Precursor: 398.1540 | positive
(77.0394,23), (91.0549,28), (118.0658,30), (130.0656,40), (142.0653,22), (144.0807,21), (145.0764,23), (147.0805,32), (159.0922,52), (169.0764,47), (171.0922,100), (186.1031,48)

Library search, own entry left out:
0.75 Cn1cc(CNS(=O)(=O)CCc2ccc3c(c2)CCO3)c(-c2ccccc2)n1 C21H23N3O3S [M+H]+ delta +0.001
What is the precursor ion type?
[M+H]+
Formula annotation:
C21H23N3O3S
Give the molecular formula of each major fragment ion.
186.1031 C11H12N3+; 171.0922 C11H11N2+; 159.0922 C10H11N2+
Can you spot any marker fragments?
91.0549 = benzyl/tropylium; 77.0394 = phenyl
Functional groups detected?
sulfonamide, benzene ring, pyrazole
Give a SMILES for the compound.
Cc1nn(-c2ccccc2)cc1CNS(=O)(=O)CCc1ccc2c(c1)CCO2
Give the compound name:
2-(2,3-dihydro-1-benzofuran-5-yl)-N-[(3-methyl-1-phenyl-1H-pyrazol-4-yl)methyl]ethane-1-sulfonamide
MS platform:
Bruker timsTOF Pro 2
Which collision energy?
60 eV
CCS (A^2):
197.9
